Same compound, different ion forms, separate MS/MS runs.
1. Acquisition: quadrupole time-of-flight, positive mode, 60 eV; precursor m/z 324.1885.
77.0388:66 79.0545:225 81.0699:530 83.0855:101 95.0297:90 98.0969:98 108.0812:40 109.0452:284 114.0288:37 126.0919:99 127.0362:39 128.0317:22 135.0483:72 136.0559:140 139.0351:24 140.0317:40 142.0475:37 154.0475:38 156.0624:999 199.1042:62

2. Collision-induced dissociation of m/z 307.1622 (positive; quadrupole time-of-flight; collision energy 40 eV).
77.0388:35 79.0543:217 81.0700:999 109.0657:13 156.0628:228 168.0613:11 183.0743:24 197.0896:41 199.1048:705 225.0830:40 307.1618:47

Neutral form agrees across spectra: 323.1812 from 324.1885 as [M+H]+; 323.1815 from 307.1622 as [M+H-NH3]+.
From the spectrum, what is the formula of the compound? C17H23F2N3O
Assign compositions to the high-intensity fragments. from the [M+H]+ precursor, 156.0624 C8H8F2N+; 136.0559 C8H7FN+; 109.0452 C7H6F+; 81.0699 C6H9+; 79.0545 C6H7+
SMILES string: NC1CCCC(C(=O)N2CCN(c3cc(F)ccc3F)CC2)C1
